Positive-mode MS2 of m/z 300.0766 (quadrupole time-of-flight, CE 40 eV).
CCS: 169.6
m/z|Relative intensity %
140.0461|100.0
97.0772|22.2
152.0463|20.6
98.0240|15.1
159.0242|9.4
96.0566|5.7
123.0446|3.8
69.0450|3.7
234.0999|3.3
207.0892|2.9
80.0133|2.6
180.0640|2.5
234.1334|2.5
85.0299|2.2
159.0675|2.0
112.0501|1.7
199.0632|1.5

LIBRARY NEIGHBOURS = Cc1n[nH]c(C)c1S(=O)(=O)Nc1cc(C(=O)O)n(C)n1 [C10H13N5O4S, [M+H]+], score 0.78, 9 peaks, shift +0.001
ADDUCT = [M+H]+
FORMULA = C10H13N5O4S
PRECURSOR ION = C10H14N5O4S+
GROUPS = carboxylic acid; sulfonamide; pyrazole
SMILES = N(c1cc(C(=O)O)n(C)n1)S(=O)(=O)c1cnn(CC)c1
